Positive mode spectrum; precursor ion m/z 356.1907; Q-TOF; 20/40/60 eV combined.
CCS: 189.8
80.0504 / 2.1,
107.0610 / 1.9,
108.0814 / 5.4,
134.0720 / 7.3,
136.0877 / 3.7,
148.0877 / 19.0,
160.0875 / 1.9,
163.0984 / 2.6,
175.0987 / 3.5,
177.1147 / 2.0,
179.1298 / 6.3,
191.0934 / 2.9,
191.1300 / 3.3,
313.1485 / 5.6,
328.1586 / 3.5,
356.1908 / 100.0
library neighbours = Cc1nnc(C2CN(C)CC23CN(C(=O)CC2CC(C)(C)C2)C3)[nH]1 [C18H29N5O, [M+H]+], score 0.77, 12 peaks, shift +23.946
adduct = [M+H]+
neutral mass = 355.1820
formula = C16H23F2N5O2
fragments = 328.1586 C14H20F2N5O2+, 313.1485 C14H19F2N4O2+
smiles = Cc1nnc(C2CN(C)CC23CN(C(=O)C(F)(F)C2(O)CCC2)C3)[nH]1
